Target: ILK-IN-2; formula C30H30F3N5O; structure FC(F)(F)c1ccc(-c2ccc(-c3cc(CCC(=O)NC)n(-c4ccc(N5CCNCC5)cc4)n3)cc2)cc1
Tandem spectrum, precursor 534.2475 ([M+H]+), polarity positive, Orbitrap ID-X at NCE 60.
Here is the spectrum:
m/z  Height
135.0914  0.28
158.0836  0.30
159.0914  0.29
169.0760  0.57
171.0916  0.53
213.1025  0.52
214.0976  0.53
214.1342  0.38
215.1293  0.69
229.1450  0.32
247.0731  1.00
257.1399  0.97
